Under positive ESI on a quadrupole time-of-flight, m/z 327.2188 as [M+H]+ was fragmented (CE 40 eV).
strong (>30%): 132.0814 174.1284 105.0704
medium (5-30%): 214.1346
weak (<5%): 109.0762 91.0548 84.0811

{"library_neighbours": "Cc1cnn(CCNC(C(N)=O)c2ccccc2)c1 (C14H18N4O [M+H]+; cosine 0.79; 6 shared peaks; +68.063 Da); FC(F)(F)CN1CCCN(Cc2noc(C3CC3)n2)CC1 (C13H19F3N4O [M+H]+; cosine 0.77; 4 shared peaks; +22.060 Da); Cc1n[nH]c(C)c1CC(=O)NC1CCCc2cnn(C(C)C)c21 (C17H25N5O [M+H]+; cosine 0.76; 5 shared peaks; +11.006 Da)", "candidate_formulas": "C16H27FN4O2 (-0.9 ppm), C17H31N2O2P (-2.4 ppm), C19H26N4O (+2.6 ppm), C19H34S2 (+4.1 ppm); 20 CHNOPSFCl formulas within 10 ppm", "formula": "C19H26N4O", "diagnostic_ions": "91.0548 = benzyl/tropylium; 84.0811 = tetrahydropyridinium (piperidine type)", "smiles": "Cc1cnn(CCNC(C(=O)N2CCCCC2)c2ccccc2)c1", "name": "2-{[2-(4-methyl-1H-pyrazol-1-yl)ethyl]amino}-2-phenyl-1-(piperidin-1-yl)ethan-1-one"}
